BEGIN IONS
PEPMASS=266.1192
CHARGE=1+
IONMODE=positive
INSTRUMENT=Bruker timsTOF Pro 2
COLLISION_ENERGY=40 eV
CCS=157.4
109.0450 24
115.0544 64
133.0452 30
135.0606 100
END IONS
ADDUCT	[M+H]+
FRAGMENTS	135.0606 C9H8F+; 133.0452 C9H6F+; 115.0544 C9H7+
FORMULA	C14H16FNO3
SMILES	O=C(O)CCCNC(=O)C1(c2ccccc2F)CC1
